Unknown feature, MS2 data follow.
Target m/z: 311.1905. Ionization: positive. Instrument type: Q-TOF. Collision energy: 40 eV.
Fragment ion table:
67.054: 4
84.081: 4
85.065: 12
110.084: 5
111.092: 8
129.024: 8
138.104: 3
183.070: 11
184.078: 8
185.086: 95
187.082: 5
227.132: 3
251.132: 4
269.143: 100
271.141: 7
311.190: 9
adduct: [M+H]+
neutral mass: 310.1827
precursor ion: C15H27N4OS+
fragments: 269.143 C12H21N4OS+, 185.086 C7H13N4S+, 183.070 C7H11N4S+, 85.065 C5H9O+, 67.054 C5H7+
formula: C15H26N4OS
smiles: CC(C)Sc1nnc(N2CCCCC2)n1CC1CCCO1
name: 1-{4-[(oxolan-2-yl)methyl]-5-(propan-2-ylsulfanyl)-4H-1,2,4-triazol-3-yl}piperidine
